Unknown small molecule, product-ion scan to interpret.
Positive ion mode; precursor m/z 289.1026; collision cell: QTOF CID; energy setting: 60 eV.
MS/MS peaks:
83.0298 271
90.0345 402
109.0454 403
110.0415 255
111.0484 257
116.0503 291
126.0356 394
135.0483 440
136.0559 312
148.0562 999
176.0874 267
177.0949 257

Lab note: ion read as [M+H]+, so M = 289.1026 - 1.0073 = 288.0953 Da.
Taking C12H17FN2O3S from the 44 candidates at 10 ppm (+3.2 ppm error, RDBE 5).
How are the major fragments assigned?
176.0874 C11H11FN+, loss of CH7NO3S
148.0562 C9H7FN+, loss of C3H11NO3S
136.0559 C8H7FN+, loss of C4H11NO3S
110.0415 C6H5FN+, loss of C6H13NO3S
109.0454 C7H6F+, loss of C5H12N2O3S; fluorobenzyl
Matched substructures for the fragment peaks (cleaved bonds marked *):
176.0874 *c1ccc(NC2CCCC2*)c(F)c1
110.0415 *Nc1ccc(*)cc1F
Best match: CNS(=O)(=O)c1ccc(NC2CCCC2O)c(F)c1 [C12H17FN2O3S]
